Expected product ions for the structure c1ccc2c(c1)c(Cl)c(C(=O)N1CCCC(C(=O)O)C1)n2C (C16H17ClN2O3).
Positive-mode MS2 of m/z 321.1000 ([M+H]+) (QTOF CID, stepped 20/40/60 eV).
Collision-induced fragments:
strong (>30%): 123.001 192.022
medium (5-30%): 164.027 321.101
weak (<5%): 303.090
CCS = 168.1
